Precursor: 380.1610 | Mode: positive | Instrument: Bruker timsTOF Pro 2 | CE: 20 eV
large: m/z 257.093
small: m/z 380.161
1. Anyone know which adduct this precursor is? [M+H]+
2. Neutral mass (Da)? 379.1532
3. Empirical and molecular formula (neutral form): C21H21N3O4
4. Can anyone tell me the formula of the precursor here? C21H22N3O4+
5. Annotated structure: COc1cccc(NC(=O)c2cccc(NC(=O)Cc3c(C)noc3C)c2)c1
